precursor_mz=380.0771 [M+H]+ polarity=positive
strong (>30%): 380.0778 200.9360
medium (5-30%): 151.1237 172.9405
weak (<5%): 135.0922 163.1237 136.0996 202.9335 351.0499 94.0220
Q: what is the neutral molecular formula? C17H19BrFN3O
Assign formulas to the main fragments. 200.9360 C7H3BrFO+; 172.9405 C6H3BrF+; 136.0996 C8H12N2+; 135.0922 C8H11N2+
Translate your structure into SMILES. CC(C)c1nc2c(n1C)CCN(C(=O)c1ccc(Br)c(F)c1)C2
What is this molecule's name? 5-(4-bromo-3-fluorobenzoyl)-1-methyl-2-(propan-2-yl)-1H,4H,5H,6H,7H-imidazo[4,5-c]pyridine
MS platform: Bruker timsTOF Pro 2
Which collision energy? 20/40/60 eV combined
Collision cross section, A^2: 187.5
